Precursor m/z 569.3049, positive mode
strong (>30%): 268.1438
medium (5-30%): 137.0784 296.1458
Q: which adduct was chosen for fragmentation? [2M+Na]+
So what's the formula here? C14H19N5O
Key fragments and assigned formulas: 296.1458 C14H19N5NaO+
MS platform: Bruker timsTOF Pro 2
Collision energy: 40 eV
Collision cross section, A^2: 279.3
